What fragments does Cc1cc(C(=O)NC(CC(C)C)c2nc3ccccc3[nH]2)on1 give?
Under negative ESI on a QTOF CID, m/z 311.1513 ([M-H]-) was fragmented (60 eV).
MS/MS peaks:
strong (>30%): 185.1085 143.0611 130.0539 117.0463
medium (5-30%): 170.0855 169.0776 168.0580 142.0412 125.0369
weak (<5%): 183.0929 169.0874 144.0575
CCS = 181.5
